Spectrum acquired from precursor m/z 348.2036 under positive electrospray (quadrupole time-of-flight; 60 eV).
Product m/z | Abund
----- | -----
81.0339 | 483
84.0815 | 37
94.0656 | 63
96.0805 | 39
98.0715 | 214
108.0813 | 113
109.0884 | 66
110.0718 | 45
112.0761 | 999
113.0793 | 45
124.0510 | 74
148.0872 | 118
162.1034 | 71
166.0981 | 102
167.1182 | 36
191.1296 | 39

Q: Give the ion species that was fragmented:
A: [M+H]+
Q: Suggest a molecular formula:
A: C17H25N5O3
Q: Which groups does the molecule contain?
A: amide, alcohol, tertiary amine, piperidine, furan
Q: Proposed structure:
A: CN(Cc1ccco1)C(=O)CN1CCCC(O)(Cc2nncn2C)C1
